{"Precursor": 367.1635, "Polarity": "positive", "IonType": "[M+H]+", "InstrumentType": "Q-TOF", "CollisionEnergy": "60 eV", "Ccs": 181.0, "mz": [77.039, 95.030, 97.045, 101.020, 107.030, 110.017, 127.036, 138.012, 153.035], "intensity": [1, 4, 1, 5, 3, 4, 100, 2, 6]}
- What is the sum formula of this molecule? C19H21F3N2O2
- Annotated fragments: 153.035 C8H6FO2+; 127.036 C7H5F2+; 110.017 C6H3FO+; 107.030 C7H4F+; 95.030 C6H4F+
- Contained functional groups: amide, methoxy, tertiary amine, benzene ring, aryl fluoride
- Report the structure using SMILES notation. COc1ccc(F)cc1C(=O)N(CCN(C)C)Cc1ccc(F)cc1F
